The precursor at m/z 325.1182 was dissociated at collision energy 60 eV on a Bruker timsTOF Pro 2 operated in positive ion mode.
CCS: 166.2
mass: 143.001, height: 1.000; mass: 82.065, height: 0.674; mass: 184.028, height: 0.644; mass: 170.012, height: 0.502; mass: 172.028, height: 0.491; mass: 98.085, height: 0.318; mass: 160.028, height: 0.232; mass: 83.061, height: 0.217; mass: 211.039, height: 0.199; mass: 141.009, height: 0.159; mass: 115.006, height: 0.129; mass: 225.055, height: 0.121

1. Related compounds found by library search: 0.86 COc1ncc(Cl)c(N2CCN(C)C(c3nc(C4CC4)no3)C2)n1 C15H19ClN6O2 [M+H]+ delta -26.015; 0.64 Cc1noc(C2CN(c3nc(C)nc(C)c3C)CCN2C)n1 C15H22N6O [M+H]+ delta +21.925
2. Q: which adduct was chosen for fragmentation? [M+H]+
3. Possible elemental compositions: C11H16N8O2S (-2.4 ppm), C13H17ClN6O2 (+2.4 ppm), C8H18Cl2N10 (+5.0 ppm), C12H18F2N2O6 (-7.3 ppm), C16H13FN6O (-7.9 ppm); 65 CHNOPSFCl formulas within 10 ppm
4. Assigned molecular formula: C13H17ClN6O2
5. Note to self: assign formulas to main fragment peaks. 184.028 C7H7ClN3O+; 143.001 C5H4ClN2O+; 82.065 C5H8N+
6. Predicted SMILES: COc1ncc(Cl)c(N2CCN(C)C(c3nc(C)no3)C2)n1
